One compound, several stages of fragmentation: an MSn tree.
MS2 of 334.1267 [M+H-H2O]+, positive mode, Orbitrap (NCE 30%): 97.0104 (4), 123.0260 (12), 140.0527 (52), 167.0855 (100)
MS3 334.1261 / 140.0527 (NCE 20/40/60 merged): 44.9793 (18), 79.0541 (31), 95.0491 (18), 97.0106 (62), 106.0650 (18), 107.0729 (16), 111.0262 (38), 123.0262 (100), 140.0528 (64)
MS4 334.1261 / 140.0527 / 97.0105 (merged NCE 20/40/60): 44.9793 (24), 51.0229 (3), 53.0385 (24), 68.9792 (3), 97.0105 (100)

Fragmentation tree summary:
C21H20NOS+, minus C14H10O gives C7H10NS+, minus C2H5N gives C5H5S+
Give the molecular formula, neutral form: C21H21NO2S. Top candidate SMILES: Cc1ccsc1C(O)CNC(=O)C(c1ccccc1)c1ccccc1.
